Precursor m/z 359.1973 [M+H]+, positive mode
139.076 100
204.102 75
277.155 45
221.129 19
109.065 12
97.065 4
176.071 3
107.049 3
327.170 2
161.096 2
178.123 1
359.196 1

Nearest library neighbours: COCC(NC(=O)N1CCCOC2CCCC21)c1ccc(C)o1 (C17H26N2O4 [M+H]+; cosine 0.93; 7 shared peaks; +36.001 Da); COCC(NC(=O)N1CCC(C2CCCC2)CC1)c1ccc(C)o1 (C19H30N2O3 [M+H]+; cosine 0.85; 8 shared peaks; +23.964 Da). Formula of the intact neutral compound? C20H26N2O4. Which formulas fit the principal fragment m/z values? 277.155 C15H21N2O3+; 221.129 C12H17N2O2+; 204.102 C12H14NO2+; 139.076 C8H11O2+; 109.065 C7H9O+; 97.065 C6H9O+. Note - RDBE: 9. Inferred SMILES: COCC(NC(=O)N1CCC(c2ccc(O)cc2)CC1)c1ccc(C)o1. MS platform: Bruker timsTOF Pro 2. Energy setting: 20 eV. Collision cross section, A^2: 195.4.
